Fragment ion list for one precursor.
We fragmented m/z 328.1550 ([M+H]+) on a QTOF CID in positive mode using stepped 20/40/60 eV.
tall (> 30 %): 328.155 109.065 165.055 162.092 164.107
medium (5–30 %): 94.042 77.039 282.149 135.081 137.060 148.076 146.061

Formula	C19H21NO4
Smiles	COc1cccc(C(C(=O)O)N2CCc3c(cccc3OC)C2)c1
